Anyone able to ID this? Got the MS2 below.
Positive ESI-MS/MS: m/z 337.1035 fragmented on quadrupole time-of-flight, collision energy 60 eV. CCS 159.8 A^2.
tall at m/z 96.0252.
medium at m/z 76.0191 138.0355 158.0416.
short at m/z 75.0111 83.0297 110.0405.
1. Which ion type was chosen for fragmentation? [M+H]+
2. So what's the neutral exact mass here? 336.0955
3. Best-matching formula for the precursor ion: C13H19F2N2O4S+
4. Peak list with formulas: 158.0416 C7H6F2NO+; 138.0355 C7H5FNO+
5. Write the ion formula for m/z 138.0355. C7H5FNO+
6. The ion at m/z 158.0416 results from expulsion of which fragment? C6H13NO3S
7. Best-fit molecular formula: C13H18F2N2O4S
8. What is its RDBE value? 5
9. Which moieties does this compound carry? methoxy; sulfonamide; pyridine; piperidine
10. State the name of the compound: 2-(2,2-difluoroethoxy)-3-[(3-methoxypiperidin-1-yl)sulfonyl]pyridine
11. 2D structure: COC1CCCN(S(=O)(=O)c2cccnc2OCC(F)F)C1
